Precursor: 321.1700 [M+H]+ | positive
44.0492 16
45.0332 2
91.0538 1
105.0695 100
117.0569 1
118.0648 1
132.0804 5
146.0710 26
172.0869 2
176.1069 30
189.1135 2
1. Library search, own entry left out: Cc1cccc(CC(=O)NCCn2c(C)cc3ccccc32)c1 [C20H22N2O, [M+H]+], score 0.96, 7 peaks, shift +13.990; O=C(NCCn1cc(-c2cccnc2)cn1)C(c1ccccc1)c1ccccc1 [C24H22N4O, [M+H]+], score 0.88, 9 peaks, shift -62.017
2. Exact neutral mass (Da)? 320.1637
3. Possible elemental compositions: C14H20F4N4 (+1.0 ppm), C8H22F2N6O5 (+2.3 ppm), C19H20N4O (-3.1 ppm); 15 CHNOPSFCl formulas within 5 ppm
4. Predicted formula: C19H20N4O
5. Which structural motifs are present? amide, benzene ring, pyridine, pyrazole
6. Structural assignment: Cc1cccc(CC(=O)NCCn2ccc(-c3ccccn3)n2)c1
7. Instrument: Orbitrap ID-X
8. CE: NCE 60%
